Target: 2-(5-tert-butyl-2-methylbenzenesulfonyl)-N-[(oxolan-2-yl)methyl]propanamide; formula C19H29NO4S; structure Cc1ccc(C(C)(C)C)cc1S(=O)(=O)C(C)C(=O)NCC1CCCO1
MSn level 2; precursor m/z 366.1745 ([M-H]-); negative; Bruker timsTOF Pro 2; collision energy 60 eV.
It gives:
MAJOR (30-100%) | 63.963; 93.002; 162.129; 193.070
MODERATE (5-30%) | 147.117; 165.073; 211.080
MINOR (0-5%) | 146.109
Ion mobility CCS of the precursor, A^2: 190.2
